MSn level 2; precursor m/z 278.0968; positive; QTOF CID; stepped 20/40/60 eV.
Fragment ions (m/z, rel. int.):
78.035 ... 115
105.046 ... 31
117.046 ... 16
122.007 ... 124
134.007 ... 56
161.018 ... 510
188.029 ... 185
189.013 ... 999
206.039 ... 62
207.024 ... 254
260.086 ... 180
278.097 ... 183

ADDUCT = [M+H]+
FORMULA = C13H15N3O2S
SMILES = CCC(CO)NC(=O)c1csc(-c2ccccn2)n1
